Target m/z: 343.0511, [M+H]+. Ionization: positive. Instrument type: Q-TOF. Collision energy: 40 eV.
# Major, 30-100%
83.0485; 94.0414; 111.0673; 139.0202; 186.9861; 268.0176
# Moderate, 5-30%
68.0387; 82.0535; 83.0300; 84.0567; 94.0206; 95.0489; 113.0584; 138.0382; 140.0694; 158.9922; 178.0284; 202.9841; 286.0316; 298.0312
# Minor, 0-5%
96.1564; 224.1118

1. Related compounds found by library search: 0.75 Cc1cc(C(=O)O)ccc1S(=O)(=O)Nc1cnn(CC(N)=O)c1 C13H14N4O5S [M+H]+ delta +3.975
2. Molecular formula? C12H11FN4O5S
3. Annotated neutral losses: CH3NO (formamide (or NH3 + CO)) to 298.0312
4. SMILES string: NC(=O)Cn1cc(NS(=O)(=O)c2cc(F)cc(C(=O)O)c2)cn1
